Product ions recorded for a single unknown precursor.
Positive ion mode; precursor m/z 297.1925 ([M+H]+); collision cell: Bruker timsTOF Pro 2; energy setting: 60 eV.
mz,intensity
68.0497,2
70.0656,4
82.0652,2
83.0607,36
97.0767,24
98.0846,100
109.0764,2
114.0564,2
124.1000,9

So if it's [M+H]+, the molecule itself is 297.1925 - 1.0073 = 296.1852 Da.
A 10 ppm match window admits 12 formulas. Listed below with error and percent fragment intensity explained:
C14H24N4O3 +1.3 ppm, 100%
C8H25N8O2P +4.8 ppm, 99%
C12H21FN8 -7.1 ppm, 99%
C14H24F4N2 -7.9 ppm, 98%
m/z 114.0564 is explained by C14H24N4O3 as C5H8NO2+; no subformula of C12H21FN8 matches it.
The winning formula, C14H24N4O3, shows a +1.3 ppm deviation and RDBE 5.
Fragment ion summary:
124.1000 C7H12N2+, loss of C7H13N2O3
98.0846 C5H10N2+, loss of C9H15N2O3
97.0767 C5H9N2+, loss of C9H16N2O3
83.0607 C4H7N2+, loss of C10H18N2O3
70.0656 C4H8N+, loss of C10H17N3O3
Annotated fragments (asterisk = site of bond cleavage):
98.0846 *C1CN(*)CCN1C
97.0767 *C1CN(*)CCN1C
Correct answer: Cc1noc(C2CN(C(CC(C)C)C(=O)O)CCN2C)n1 with formula C14H24N4O3
